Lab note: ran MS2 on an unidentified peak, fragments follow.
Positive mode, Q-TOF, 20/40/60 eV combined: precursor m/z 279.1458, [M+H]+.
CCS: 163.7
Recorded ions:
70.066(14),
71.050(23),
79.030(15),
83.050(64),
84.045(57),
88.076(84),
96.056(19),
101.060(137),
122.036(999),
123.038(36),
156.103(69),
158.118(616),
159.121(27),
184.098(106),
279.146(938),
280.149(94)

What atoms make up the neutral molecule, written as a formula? C13H18N4O3
Can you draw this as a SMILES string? CC1CN(C(=O)Nc2cccnn2)CC2(CCOC2)O1
